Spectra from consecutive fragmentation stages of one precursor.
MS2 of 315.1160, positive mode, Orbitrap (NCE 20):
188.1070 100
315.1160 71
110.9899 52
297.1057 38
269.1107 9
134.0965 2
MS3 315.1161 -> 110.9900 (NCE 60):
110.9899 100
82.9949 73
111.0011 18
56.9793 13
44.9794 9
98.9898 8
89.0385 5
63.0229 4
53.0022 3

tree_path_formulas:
C17H19N2O2S+ -(C12H16N2O)-> C5H3OS+
Adduct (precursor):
[M+H]+
State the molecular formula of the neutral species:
C17H18N2O2S
What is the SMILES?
Cc1cc(C)cc(N2CCC(NC(=O)c3cccs3)C2=O)c1
